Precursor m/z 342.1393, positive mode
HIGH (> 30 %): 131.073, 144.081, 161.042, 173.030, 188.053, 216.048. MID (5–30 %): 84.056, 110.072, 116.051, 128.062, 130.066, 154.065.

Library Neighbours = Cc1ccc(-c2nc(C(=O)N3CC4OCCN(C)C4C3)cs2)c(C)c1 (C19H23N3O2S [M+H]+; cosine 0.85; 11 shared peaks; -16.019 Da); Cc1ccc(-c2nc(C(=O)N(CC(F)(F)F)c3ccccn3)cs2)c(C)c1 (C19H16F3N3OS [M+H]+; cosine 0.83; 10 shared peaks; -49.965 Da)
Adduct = [M+H]+
Candidate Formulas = C18H25Cl2NO (+2.1 ppm), C17H19N5OS (+2.9 ppm), C13H27NO5S2 (-3.1 ppm), C16H23NO5S (+6.8 ppm), C14H29ClNO2PS (-7.3 ppm); 56 CHNOPSFCl formulas within 10 ppm
Formula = C17H19N5OS
Fragments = 216.048 C12H10NOS+; 188.053 C11H10NS+; 173.030 C10H7NS+; 110.072 C5H8N3+; 84.056 C3H6N3+
Smiles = Cc1ccc(-c2nc(C(=O)NC(C)c3nncn3C)cs2)c(C)c1
Instrument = Bruker timsTOF Pro 2
Collision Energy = 60 eV
Ccs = 190.3
